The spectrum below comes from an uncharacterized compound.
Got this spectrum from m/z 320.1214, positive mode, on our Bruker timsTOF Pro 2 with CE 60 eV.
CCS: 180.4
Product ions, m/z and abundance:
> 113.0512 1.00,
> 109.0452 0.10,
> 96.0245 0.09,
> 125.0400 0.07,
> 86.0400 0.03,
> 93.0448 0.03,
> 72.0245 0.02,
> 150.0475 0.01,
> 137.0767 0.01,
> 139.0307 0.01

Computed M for [M+H]+: 320.1214 - 1.0073 = 319.1141
Elemental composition C16H15F2N3O2 (+2.8 ppm, RDBE 10), picked from 50 formulas within 10 ppm.
Subformula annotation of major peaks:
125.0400 C7H6FO+, loss of C9H10FN3O
113.0512 C5H6FN2+, loss of C11H10FNO2
109.0452 C7H6F+, loss of C9H10FN3O2; fluorobenzyl
96.0245 C5H3FN+, loss of C11H13FN2O2
93.0448 C5H5N2+, loss of C11H11F2NO2
Pretty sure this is O=C(Nc1ccncc1F)NC1CCCOc2cc(F)ccc21 - formula checks out as C16H15F2N3O2.
